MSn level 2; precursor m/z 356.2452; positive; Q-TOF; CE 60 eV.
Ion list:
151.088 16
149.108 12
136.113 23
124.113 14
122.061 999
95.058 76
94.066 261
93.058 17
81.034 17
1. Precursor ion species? [M+H]+
2. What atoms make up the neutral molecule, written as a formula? C20H29N5O
3. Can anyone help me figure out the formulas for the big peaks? 122.061 C7H8NO+; 94.066 C6H8N+
4. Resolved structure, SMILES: Cc1ccc(O)c(CNCC2CCCN(C3CC3)C2c2ccnn2C)n1
